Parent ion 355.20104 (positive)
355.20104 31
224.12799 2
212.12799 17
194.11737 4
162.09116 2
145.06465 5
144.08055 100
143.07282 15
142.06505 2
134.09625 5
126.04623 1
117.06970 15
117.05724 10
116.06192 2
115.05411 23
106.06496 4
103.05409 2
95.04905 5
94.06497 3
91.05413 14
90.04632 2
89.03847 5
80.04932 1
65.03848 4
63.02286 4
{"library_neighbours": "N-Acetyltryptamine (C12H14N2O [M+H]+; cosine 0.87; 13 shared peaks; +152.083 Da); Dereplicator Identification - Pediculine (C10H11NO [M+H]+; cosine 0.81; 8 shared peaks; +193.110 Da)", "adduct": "[M+H]+", "neutral_mass": "354.1943", "formula": "C21H26N2O3", "precursor_ion": "C21H27N2O3+", "class": "Yohimbine alkaloids", "np_class": "Alkaloids / Tryptophan alkaloids", "smiles": "COC(=O)C1C(O)CCC2CN3CCc4c([nH]c5ccccc45)C3CC21", "reported_from": "Catharanthus roseus, Rauvolfia serpentina, Uncaria callophylla, Catharanthus lanceus and others", "instrument": "Orbitrap ID-X, MSn scans merged into one pseudo-MS2", "collision_energy": "NCE 20/40/45/60 merged"}
